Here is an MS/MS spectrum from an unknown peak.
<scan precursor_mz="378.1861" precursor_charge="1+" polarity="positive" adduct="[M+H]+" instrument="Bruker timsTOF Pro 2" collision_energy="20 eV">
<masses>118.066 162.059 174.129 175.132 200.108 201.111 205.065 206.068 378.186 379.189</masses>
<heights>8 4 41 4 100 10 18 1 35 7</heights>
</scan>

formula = C19H27N3O3S
smiles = CC(C)(C)c1ccc2cc(C(=O)NC3CCCN(S(C)(=O)=O)C3)[nH]c2c1
